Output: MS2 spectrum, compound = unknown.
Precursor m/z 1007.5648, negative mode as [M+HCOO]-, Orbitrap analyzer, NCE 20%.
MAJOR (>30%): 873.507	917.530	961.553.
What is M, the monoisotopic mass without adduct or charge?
962.5661
Composition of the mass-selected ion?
C44H75N14O13-
Which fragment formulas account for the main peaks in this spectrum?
917.530 C41H69N14O10-; 873.507 C39H65N14O9-
Annotate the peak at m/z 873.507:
C39H65N14O9-
Which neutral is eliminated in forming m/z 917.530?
C3H6O3
So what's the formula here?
C43H74N14O11
How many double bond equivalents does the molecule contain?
14
Functional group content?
amide; lactam; alcohol; primary amine; benzene ring
Chemical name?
PMBN
Inferred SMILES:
CC(C)CC1NC(=O)C(Cc2ccccc2)NC(=O)C(CCN)NC(=O)C(NC(=O)C(CCN)NC(=O)C(N)C(C)O)CCNC(=O)C(C(C)O)NC(=O)C(CCN)NC(=O)C(CCN)NC1=O
